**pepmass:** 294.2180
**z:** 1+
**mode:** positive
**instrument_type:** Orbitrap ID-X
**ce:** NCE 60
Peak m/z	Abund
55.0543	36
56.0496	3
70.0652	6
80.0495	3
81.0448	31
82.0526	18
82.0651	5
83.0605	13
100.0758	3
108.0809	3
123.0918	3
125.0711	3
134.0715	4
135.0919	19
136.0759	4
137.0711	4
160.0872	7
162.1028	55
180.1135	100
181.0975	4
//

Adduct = [M+H]+
Neutral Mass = 293.2103
Precursor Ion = C16H28N3O2+
Formula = C16H27N3O2
Groups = carboxylic acid, primary amine, imidazole
Smiles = CC1CCC(n2cnc(CC(CCCN)C(=O)O)c2)CC1
